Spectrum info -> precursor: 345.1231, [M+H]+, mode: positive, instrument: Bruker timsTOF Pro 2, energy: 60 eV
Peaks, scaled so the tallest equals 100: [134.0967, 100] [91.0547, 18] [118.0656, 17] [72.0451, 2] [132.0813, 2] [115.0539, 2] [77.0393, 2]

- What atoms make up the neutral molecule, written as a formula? C16H17ClN6O
- Inferred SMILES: CN(C)C(=O)C(c1ccccc1)n1cc(Cn2cc(Cl)cn2)nn1
